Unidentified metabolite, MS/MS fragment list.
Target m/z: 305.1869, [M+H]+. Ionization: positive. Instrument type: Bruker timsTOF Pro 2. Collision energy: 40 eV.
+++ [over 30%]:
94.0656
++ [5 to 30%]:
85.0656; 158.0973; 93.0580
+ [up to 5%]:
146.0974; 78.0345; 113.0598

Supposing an [M+H]+ ion, M works out to 305.1869 - 1.0073 = 304.1796 Da.
Formula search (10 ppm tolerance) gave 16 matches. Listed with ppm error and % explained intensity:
C14H25FN2O4 -0.7 ppm, 100%
C17H24N2O3 +3.1 ppm, 100%
C10H21FN8O2 +8.1 ppm, 100%
C12H22F2N6O -8.9 ppm, 100%
Result: C17H24N2O3 (+3.1 ppm, RDBE 7). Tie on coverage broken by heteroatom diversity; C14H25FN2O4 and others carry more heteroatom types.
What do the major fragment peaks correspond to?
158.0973 C11H12N+, loss of C6H13NO3
94.0656 C6H8N+, loss of C11H17NO3
93.0580 C6H7N+, loss of C11H18NO3
85.0656 C5H9O+, loss of C12H16N2O2
Fragmentation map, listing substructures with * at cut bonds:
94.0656 *Cc1ccncc1
93.0580 *Cc1ccncc1
85.0656 *C1(C)CCOC1
Solution: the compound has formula C17H24N2O3 and SMILES CC1(C(=O)N2CCC(O)(Cc3ccncc3)CC2)CCOC1.
